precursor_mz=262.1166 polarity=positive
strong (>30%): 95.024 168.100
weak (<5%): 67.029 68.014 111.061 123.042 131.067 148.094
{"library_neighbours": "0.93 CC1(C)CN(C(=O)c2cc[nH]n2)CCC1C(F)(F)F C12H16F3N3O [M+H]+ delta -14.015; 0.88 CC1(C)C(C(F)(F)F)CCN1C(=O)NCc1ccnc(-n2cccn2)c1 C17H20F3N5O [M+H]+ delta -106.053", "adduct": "[M+H]+", "neutral_mass": "261.1089", "formula": "C11H14F3N3O", "fragments": "168.100 C7H13F3N+; 95.024 C4H3N2O+", "smiles": "O=C(c1cnc[nH]1)N1CCCC(CC(F)(F)F)C1", "instrument": "Bruker timsTOF Pro 2", "collision_energy": "40 eV", "ccs": "150.3"}
